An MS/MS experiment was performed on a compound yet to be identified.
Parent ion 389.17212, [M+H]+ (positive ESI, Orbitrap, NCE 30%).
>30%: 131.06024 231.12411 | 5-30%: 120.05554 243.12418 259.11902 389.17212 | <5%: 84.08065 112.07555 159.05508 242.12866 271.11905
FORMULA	C21H20N6O2
SMILES	n1ccccc1-c1noc(C2CCN(C(=O)Cn3ncc4ccccc43)CC2)n1
